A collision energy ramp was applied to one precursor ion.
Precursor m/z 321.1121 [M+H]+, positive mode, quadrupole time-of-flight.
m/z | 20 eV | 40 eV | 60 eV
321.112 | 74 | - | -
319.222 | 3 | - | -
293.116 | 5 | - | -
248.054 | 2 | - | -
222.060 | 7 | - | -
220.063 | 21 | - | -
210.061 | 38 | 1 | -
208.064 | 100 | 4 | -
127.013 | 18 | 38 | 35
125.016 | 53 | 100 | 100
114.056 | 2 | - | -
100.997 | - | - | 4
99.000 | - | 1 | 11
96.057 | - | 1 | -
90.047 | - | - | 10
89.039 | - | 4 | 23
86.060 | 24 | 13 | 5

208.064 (C10H11ClN3+) is most intense at low collision energy but is overtaken by 125.016 (C7H6Cl+) at high collision energy.
Exercise: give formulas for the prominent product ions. 220.063 C11H11ClN3+, 208.064 C10H11ClN3+, 125.016 C7H6Cl+, 89.039 C7H5+, 86.060 C4H8NO+. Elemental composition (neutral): C15H17ClN4O2. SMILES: O=C(Nc1ccnn1Cc1ccc(Cl)cc1)C1CNCCO1.
